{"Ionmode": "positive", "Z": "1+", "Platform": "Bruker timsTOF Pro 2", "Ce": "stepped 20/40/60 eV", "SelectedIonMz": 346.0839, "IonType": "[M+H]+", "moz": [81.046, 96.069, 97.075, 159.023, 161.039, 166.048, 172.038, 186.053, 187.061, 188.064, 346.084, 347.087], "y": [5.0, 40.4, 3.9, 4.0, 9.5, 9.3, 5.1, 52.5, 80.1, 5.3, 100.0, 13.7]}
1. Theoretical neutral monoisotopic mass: 345.0759
2. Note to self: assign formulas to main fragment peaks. 186.053 C9H7F3N+, 172.038 C8H5F3N+, 96.069 C5H8N2+
3. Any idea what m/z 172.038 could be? C8H5F3N+
4. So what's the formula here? C14H14F3N3O2S
5. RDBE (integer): 8
6. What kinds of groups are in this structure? aniline nitrogen; sulfonamide; benzene ring; pyrazole; aryl fluoride
7. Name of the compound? 1-[(1-ethyl-1H-pyrazol-4-yl)sulfonyl]-6,7,8-trifluoro-1,2,3,4-tetrahydroquinoline
8. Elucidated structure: O=S(=O)(c1cnn(CC)c1)N1CCCc2cc(F)c(F)c(F)c21
